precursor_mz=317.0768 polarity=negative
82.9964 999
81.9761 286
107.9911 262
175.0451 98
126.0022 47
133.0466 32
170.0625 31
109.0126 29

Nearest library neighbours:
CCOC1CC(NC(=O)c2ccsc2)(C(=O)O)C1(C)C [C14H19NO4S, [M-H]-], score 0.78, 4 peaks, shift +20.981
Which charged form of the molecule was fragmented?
[M-H]-
So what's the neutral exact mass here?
318.0838
Formula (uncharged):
C16H15FN2O2S
Give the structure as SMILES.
CN1C(=O)CC(NC(=O)c2ccsc2)C1c1ccc(F)cc1
State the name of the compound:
N-[2-(4-fluorophenyl)-1-methyl-5-oxopyrrolidin-3-yl]thiophene-3-carboxamide
Instrument:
Bruker timsTOF Pro 2
Which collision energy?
60 eV
CCS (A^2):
174.3
